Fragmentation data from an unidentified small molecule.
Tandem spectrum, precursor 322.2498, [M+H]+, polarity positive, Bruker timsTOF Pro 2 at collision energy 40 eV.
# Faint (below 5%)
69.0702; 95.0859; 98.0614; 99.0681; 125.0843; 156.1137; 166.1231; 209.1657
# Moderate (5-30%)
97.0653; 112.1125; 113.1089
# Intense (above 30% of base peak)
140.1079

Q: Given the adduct [M+H]+, what is the neutral mass? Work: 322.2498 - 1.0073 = 321.2425 Da.
Note: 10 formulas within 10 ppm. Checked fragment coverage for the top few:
C18H31N3O2 +2.8 ppm, 100%
C11H28FN9O +7.6 ppm, 98%
C13H29F2N7 -8.5 ppm, 93%
Rather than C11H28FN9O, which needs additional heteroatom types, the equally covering C18H31N3O2 is selected (+2.8 ppm, RDBE 5).
Annotated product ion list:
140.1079 C8H14NO+, loss of C10H18N2O
125.0843 C7H11NO+, loss of C11H21N2O
113.1089 C6H13N2+, loss of C12H19NO2
112.1125 C7H14N+, loss of C11H18N2O2
97.0653 C6H9O+, loss of C12H23N3O
It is 2-cyclopropyl-N-{2-[4-(2-cyclopropylpropanoyl)piperazin-1-yl]ethyl}propanamide, C18H31N3O2; SMILES string C1(C(C)C(=O)N2CCN(CCNC(=O)C(C)C3CC3)CC2)CC1.
